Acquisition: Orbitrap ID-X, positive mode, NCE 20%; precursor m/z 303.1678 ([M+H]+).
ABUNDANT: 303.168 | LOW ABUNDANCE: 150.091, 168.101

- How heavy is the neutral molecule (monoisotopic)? 302.1606
- Formulas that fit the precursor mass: C15H21F3N2O (-0.2 ppm), C13H26N4S2 (+2.1 ppm), C10H19FN8O2 (-3.2 ppm); 11 CHNOPSFCl formulas within 5 ppm
- Proposed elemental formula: C15H21F3N2O
- Compound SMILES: COc1c(C)cnc(CN2CCC(C(F)(F)F)CC2)c1C
